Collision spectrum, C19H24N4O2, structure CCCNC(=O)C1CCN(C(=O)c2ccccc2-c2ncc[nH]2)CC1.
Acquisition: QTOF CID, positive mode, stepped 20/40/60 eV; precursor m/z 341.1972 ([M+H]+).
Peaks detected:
84.0813 9
94.0656 2
102.0344 3
112.0762 36
116.0499 6
142.0530 2
143.0607 11
171.0557 100
171.1498 80
341.1977 7
